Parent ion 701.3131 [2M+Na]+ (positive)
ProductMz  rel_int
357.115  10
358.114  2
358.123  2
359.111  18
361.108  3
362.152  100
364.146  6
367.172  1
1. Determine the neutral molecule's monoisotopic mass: 339.1617
2. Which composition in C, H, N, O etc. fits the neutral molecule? C16H25N3O3S
3. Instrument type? Bruker timsTOF Pro 2
4. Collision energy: 40 eV
5. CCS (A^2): 252.2
